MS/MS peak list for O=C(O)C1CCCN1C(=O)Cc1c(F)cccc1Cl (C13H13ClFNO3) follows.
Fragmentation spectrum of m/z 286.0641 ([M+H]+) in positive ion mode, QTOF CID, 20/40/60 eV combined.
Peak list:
mz,intensity,formula
70.066,14,C4H8N+
107.030,8,C7H4F+
108.037,5,C7H5F+
116.071,22,C5H10NO2+
116.991,3,
143.007,100,C7H5ClF+
240.060,22,C12H12ClFNO+
286.065,12,C13H14ClFNO3+
Ion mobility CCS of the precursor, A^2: 156.1
